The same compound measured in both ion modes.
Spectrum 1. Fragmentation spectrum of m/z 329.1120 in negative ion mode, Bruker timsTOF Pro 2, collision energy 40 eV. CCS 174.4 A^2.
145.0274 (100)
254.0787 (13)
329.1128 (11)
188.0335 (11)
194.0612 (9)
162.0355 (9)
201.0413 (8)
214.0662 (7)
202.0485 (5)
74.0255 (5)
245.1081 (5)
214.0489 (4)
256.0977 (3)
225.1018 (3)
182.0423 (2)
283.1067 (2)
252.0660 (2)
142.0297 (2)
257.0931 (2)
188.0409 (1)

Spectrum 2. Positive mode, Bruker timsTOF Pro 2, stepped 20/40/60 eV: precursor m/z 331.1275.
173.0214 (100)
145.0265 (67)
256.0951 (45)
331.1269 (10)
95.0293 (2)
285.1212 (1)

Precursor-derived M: 330.1193 from 329.1120 as [M-H]-, 330.1202 from 331.1275 as [M+H]+.
Suggest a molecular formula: C15H17F3N2O3. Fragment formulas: from the [M+H]+ precursor, 256.0951 C13H13F3NO+, 173.0214 C8H4F3O+, 145.0265 C7H4F3+. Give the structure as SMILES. CC1(NCC(=O)O)CCN(C(=O)c2cccc(C(F)(F)F)c2)C1.
